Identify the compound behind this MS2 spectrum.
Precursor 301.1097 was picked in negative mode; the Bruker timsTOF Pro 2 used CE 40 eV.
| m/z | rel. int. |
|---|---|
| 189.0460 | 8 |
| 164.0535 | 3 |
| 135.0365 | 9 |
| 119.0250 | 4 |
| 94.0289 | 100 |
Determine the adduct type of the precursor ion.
[M-H]-
Key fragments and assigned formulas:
135.0365 C7H4FN2-, 119.0250 C6H3N2O-, 94.0289 C5H4NO-
Which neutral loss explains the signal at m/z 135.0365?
C8H10N2O2
Formula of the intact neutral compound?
C15H15FN4O2
functional_groups:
amide; pyridine; piperazine; aryl fluoride
Which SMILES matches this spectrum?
O=C(c1cc(O)ccn1)N1CCN(c2ccc(F)cn2)CC1
